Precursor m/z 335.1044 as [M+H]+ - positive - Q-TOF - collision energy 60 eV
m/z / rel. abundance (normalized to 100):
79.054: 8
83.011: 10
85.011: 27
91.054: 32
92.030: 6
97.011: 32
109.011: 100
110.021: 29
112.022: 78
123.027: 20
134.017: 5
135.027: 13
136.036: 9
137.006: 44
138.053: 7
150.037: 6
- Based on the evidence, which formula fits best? C14H17F3N2O2S
- Structure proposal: CC(=O)NC(CC(=O)N(CC(F)(F)F)C1CC1)c1cccs1
